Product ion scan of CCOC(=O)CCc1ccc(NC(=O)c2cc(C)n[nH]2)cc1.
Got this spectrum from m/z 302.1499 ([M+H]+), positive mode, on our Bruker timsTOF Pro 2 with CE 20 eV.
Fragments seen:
109.040|100% C5H5N2O+ / 214.098|26% C12H12N3O+ / 256.109|7% C14H14N3O2+ / 274.119|2% C14H16N3O3+ / 284.140|3% C16H18N3O2+ / 302.151|14% C16H20N3O3+
